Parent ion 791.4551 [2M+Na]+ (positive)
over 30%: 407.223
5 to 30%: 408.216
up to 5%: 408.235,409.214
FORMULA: C22H29FN4O
RDBE: 10
INSTRUMENT: Bruker timsTOF Pro 2
COLLISION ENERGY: 40 eV
CCS: 279.3
